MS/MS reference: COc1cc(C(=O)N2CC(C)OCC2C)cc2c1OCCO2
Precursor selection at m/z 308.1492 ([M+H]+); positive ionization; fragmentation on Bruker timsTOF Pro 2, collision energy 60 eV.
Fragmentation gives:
strong (>30%): 165.0548 137.0242 109.0288 107.0134
medium (5-30%): 193.0499 150.0331 111.0445 109.0656 94.0052 81.0337 79.0551 77.0391
weak (<5%): 135.0440 93.0348 79.0187
CCS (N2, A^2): 170.5
